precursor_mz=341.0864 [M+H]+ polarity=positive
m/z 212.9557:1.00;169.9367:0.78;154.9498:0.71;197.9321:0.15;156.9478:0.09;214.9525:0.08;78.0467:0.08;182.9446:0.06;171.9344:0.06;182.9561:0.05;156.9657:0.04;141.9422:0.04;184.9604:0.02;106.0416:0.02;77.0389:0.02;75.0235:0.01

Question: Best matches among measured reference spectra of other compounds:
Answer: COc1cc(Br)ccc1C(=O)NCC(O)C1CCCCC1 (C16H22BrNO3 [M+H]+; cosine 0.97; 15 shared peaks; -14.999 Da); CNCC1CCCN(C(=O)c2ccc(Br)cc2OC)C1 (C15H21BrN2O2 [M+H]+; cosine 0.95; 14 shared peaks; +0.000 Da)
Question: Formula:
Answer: C15H21BrN2O2
Question: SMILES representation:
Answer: C(=O)(c1ccc(Br)cc1OC)N1CCCC(C(C)N)C1
Question: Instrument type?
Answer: Bruker timsTOF Pro 2
Question: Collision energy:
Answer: 60 eV
Question: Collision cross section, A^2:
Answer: 172.6
